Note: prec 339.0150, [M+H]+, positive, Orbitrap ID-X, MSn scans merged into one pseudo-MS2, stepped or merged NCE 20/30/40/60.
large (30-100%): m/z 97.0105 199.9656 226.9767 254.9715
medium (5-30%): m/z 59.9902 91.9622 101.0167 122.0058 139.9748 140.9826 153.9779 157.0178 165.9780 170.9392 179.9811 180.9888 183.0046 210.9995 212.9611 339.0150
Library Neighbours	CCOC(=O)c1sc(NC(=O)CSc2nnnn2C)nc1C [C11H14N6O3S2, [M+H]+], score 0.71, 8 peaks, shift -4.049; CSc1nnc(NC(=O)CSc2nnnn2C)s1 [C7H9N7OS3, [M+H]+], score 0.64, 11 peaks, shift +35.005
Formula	C11H10N6OS3
Fragments	254.9715 C9H7N2OS3+, 226.9767 C8H7N2S3+, 210.9995 C8H7N2OS2+, 183.0046 C7H7N2S2+, 180.9888 C7H5N2S2+, 165.9780 C7H4NS2+, 157.0178 C4H5N4OS+, 101.0167 C3H5N2S+
Name	2-[(1-methyl-1H-tetraazol-5-yl)sulfanyl]-N-[4-(2-thienyl)-1,3-thiazol-2-yl]acetamide
Smiles	Cn1nnnc1SCC(=O)Nc1nc(-c2cccs2)cs1
